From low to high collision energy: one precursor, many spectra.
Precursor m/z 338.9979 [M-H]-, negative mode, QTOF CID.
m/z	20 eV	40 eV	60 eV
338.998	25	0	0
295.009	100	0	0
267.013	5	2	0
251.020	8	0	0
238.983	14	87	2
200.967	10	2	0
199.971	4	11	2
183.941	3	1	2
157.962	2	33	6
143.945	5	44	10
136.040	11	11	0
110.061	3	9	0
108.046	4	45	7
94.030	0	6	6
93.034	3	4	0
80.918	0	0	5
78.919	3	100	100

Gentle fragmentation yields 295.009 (C12H12BrN2O2-) as the main ion, while stronger fragmentation makes 78.919 (Br-) the main ion.
- MS2 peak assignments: 295.009 C12H12BrN2O2-; 199.971 C7H7BrNO-; 157.962 C5H5BrN-; 143.945 C4H3BrN-; 136.040 C7H6NO2-; 108.046 C6H6NO-; 78.919 Br-
- State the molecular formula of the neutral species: C13H13BrN2O4
- Molecular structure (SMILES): c1(C(=O)O)cc(CNC(=O)c2cc(Br)cn2C)oc1C
